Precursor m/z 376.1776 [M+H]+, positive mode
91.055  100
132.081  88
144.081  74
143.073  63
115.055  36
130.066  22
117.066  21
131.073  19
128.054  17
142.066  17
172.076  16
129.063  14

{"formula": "C21H21N5O2", "fragments": "144.081 C10H10N+; 143.073 C10H9N+; 132.081 C9H10N+; 115.055 C9H7+; 91.055 C7H7+", "diagnostic_ions": "91.055 = benzyl/tropylium", "smiles": "Cc1ccc(-n2nnc(C(=O)Nc3ccc4c(c3)C(=O)N(C)CC4)c2C)cc1", "instrument": "Bruker timsTOF Pro 2", "collision_energy": "60 eV", "ccs": "201.2"}
